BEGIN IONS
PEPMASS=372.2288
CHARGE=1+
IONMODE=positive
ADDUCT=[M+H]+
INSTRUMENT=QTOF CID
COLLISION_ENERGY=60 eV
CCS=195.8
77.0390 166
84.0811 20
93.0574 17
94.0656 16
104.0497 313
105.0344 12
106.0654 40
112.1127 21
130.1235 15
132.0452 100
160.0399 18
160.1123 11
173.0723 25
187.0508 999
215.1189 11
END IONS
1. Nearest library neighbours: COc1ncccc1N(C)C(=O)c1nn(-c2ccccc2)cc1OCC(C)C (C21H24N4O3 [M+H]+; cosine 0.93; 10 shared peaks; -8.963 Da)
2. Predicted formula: C21H29N3O3
3. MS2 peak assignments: 187.0508 C10H7N2O2+; 106.0654 C7H8N+; 104.0497 C7H6N+; 77.0390 C6H5+
4. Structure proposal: C1CCC(CCO)N(C(=O)c2nn(-c3ccccc3)cc2OCC(C)C)C1
